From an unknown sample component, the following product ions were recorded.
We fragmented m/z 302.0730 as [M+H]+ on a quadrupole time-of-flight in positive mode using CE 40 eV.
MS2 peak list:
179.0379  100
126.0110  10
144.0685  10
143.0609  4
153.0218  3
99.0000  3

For [M+H]+ the neutral molecule weighs 302.0730 - 1.0073 = 301.0657.
52 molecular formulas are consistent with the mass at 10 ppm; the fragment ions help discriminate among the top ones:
C10H10ClF2N7 +1.0 ppm, 100%
C12H16ClN3O2S +1.8 ppm, 100%
C15H9F2N3O2 -1.9 ppm, 100%
C18H8FN3O +1.9 ppm, 100%
C8H6F3N9O +3.3 ppm, 100%
Fragments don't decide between C12H16ClN3O2S and C10H10ClF2N7 here. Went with C12H16ClN3O2S (+1.8 ppm, RDBE 6).
So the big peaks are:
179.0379 C9H8ClN2+, loss of C3H9NO2S
153.0218 C7H6ClN2+, loss of C5H11NO2S
144.0685 C9H8N2+, loss of C3H9ClNO2S
143.0609 C9H7N2+, loss of C3H10ClNO2S
Substructure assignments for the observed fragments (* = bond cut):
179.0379 *C(C)c1nc2cc(Cl)ccc2[nH]1
153.0218 *c1nc2cc(Cl)ccc2[nH]1
144.0685 *c1ccc2[nH]c(C(*)C)nc2c1
143.0609 *c1ccc2[nH]c(C(*)C)nc2c1
Verdict: CCS(=O)(=O)N(C)C(C)c1nc2cc(Cl)ccc2[nH]1 (formula C12H16ClN3O2S).
